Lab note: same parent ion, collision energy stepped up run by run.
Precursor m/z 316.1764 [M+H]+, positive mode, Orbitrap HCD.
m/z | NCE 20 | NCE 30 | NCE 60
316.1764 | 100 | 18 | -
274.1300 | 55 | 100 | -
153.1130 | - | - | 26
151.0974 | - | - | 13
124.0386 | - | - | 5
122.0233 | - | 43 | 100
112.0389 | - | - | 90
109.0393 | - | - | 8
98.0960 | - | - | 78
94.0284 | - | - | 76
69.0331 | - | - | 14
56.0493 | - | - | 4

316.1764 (C16H22N5O2+) rules the low-energy spectrum, and 122.0233 (C6H4NO2+) rules the high-energy one.
Fragments: 274.1300 C13H16N5O2+; 153.1130 C7H13N4+; 151.0974 C7H11N4+; 122.0233 C6H4NO2+; 94.0284 C5H4NO+; 69.0331 C4H5O+
Formula: C16H21N5O2
Smiles: CC(C)n1cnnc1C1CCN(C(=O)c2cncc(O)c2)CC1
